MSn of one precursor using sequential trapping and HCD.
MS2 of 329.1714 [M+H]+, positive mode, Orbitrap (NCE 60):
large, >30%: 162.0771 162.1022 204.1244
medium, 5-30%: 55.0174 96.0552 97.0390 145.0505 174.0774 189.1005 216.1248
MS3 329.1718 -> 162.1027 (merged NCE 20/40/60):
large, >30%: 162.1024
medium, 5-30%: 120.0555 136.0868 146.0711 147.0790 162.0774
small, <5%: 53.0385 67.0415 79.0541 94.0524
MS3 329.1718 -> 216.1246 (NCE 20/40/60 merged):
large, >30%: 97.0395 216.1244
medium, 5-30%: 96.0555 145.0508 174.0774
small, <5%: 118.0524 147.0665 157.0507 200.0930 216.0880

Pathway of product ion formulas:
C16H21N6O2+ -(C7H9N3O2)-> C9H12N3+
C16H21N6O2+ -(C5H7NO2)-> C11H14N5+
1. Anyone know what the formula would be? C16H20N6O2
2. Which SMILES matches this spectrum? CC(=O)N1CC(C(=O)Nc2cc(C(C)C)nn2-c2ncccn2)C1
